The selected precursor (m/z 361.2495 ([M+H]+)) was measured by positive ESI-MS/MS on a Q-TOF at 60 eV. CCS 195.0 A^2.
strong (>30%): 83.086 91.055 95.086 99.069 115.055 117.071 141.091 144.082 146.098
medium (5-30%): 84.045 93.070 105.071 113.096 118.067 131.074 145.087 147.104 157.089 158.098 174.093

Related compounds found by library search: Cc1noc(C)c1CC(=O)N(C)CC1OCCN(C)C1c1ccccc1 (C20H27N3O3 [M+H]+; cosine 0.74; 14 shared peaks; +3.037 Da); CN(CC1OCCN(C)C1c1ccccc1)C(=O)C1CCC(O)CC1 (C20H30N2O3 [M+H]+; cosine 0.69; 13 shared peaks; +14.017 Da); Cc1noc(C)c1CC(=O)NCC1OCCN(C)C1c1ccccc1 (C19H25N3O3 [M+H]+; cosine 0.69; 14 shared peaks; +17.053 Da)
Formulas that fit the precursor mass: C14H32N8OS (+0.7 ppm), C21H32N2O3 (+2.6 ppm), C15H33N6O2P (+5.4 ppm), C18H36N2O3S (-6.8 ppm), C21H35ClF2 (+7.5 ppm); 20 CHNOPSFCl formulas within 10 ppm
Suggest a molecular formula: C21H32N2O3
Label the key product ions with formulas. 99.069 C5H9NO+, 95.086 C7H11+, 91.055 C7H7+
Translate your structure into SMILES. CCC1CC(C(=O)N(C)CC2OCCN(C)C2c2ccccc2)CCO1
Common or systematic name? 2-ethyl-N-methyl-N-{[(2S,3S)-4-methyl-3-phenylmorpholin-2-yl]methyl}oxane-4-carboxamide
